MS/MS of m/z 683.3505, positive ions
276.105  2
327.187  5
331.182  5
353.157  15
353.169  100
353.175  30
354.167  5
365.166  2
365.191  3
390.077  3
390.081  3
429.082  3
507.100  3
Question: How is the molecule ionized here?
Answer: [2M+Na]+
Question: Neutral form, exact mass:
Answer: 330.1804
Question: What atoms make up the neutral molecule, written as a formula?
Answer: C16H22N6O2
Question: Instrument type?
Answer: Bruker timsTOF Pro 2
Question: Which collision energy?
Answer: 20 eV
